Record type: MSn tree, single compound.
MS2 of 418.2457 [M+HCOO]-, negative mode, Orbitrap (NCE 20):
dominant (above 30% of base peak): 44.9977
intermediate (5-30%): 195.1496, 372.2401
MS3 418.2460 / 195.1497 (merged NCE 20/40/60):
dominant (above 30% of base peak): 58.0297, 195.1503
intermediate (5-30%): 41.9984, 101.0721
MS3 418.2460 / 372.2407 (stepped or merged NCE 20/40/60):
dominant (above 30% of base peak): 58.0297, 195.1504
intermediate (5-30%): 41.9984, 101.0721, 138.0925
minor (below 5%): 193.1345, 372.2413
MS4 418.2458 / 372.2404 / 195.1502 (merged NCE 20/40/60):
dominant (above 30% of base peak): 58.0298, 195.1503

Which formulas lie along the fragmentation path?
C21H32N5O4-, minus C10H13N3O3 gives C11H19N2O-
C21H32N5O4-, minus CH2O2 gives C20H30N5O2-, minus C9H11N3O gives C11H19N2O-
Formula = C20H31N5O2
Smiles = CC(=O)N1CCN(C(=O)NCc2cnc3n2CCCC3)CC12CCCCC2
Name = 1-acetyl-N-({5H,6H,7H,8H-imidazo[1,2-a]pyridin-3-yl}methyl)-1,4-diazaspiro[5.5]undecane-4-carboxamide
